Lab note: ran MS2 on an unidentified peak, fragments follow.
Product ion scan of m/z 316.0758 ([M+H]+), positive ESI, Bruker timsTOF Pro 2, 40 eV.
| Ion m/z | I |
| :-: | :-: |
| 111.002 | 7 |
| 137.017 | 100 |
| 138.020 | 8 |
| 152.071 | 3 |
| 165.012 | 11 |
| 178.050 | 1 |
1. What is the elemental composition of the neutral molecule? C15H13N3O3S
2. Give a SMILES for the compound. O=C(Cc1cn2ccsc2n1)Nc1ccc2c(c1)OCCO2
